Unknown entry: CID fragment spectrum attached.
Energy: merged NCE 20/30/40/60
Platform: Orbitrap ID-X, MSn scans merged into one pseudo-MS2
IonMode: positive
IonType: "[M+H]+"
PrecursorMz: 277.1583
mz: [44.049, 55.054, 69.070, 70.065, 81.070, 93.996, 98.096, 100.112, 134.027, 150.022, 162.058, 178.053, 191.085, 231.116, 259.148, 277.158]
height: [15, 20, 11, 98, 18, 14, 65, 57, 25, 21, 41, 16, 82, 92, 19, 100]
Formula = C12H24N2O3S
Smiles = O=S(=O)(N1CCCCCC1)N1CCCC1CCO
